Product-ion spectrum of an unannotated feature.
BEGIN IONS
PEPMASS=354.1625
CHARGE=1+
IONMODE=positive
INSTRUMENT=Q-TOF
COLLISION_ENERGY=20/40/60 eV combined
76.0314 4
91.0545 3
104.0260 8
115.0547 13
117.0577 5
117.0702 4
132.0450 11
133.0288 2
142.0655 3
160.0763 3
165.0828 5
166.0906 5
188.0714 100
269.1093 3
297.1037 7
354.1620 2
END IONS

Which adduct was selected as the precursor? [M+H]+
Which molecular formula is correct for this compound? C20H20FN3O2
Elucidated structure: CN1CCN(C(=O)c2cccc(C(=O)NC3CC3)c2)c2cc(F)ccc21
